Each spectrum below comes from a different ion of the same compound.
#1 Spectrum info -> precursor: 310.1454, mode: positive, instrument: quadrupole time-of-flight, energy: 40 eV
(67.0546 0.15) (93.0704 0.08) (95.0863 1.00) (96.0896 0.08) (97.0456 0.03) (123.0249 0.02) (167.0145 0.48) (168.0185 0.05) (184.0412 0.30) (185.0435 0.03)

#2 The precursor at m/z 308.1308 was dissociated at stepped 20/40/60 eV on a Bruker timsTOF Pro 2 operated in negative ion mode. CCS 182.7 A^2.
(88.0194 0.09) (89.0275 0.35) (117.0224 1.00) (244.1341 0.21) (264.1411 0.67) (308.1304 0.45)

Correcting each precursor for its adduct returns 309.1381 from 310.1454 as [M+H]+; 309.1381 from 308.1308 as [M-H]-.
FORMULA	C16H20FNO4
FRAGMENTS	from the [M+H]+ precursor, 184.0412 C8H7FNO3+, 167.0145 C8H4FO3+, 95.0863 C7H11+, 93.0704 C7H9+, 67.0546 C5H7+
SMILES	COCC1(NC(=O)c2ccc(C(=O)O)cc2F)CCCCC1
